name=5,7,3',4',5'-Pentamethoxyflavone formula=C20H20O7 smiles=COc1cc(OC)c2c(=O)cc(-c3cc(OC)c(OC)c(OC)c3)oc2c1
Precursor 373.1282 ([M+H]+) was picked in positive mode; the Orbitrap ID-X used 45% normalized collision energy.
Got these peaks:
Abundant: 312.0988 [C18H16O5+] 343.0806 [C18H15O7+] 357.0959 [C19H17O7+] 373.1275 [C20H21O7+] | Less abundant: 283.0963 [C17H15O4+] 284.1042 [C17H16O4+] 339.0857 [C19H15O6+] 358.1037 [C19H18O7+]
